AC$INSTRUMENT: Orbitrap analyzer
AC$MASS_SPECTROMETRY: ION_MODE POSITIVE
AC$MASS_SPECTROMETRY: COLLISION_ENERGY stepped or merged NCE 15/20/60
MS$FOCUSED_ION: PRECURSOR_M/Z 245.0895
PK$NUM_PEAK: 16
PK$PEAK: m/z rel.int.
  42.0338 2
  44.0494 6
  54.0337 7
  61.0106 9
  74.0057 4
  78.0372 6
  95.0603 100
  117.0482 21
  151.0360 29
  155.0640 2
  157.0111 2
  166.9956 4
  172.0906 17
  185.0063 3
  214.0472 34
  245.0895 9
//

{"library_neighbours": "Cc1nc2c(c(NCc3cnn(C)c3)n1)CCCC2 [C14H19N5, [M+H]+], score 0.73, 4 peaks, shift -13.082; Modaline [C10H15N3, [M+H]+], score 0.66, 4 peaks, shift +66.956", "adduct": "[M+H]+", "candidate_formulas": "C9H8N8O (+0.5 ppm), C6H17N2O6P (-0.8 ppm), C9H16N4S2 (+2.4 ppm), C8H18ClFN2OS (+4.0 ppm), C7H18FN2O2PS (+4.8 ppm); 10 CHNOPSFCl formulas within 5 ppm", "formula": "C9H16N4S2", "fragments": "214.0472 C8H12N3S2+, 172.0906 C7H14N3S+, 151.0360 C4H11N2S2+, 117.0482 C4H9N2S+, 95.0603 C5H7N2+", "class": "Azoles / Imidazoles", "smiles": "CN=C(S)NCCSCc1nc[nH]c1C", "name": "Metiamide"}
